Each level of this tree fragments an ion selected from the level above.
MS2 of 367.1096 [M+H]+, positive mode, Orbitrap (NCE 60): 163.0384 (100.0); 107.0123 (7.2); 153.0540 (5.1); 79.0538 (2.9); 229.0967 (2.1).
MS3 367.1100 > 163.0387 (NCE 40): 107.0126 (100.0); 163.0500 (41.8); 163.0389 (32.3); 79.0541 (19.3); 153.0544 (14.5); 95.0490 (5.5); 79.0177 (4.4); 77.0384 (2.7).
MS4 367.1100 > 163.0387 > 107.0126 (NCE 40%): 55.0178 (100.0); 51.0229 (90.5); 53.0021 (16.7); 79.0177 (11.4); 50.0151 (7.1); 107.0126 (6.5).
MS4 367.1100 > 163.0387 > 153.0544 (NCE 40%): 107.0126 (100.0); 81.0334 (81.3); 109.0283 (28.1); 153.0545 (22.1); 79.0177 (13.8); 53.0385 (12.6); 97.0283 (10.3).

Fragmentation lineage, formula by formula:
C20H19N2O3S+ -(C11H12N2S)-> C9H7O3+ -(C3H4O)-> C6H3O2+
- Elemental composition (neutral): C20H18N2O3S
- Write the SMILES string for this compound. Cc1ccc(-c2csc(NC(=O)c3ccc4c(c3)OCCO4)n2)c(C)c1
